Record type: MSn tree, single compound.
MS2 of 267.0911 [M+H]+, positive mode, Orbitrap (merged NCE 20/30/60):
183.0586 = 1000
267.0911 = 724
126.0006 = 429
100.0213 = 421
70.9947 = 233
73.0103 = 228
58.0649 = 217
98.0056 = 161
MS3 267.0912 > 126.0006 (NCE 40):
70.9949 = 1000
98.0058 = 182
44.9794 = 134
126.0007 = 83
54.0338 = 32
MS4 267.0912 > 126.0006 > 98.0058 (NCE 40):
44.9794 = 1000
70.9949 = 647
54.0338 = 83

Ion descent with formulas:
C11H15N4O2S+ -(C6H11N3O)-> C5H4NOS+ -(CO)-> C4H4NS+
Formula: C11H14N4O2S
Smiles: Cc1nc(C(C)(C)NC(=O)c2scnc2C)no1
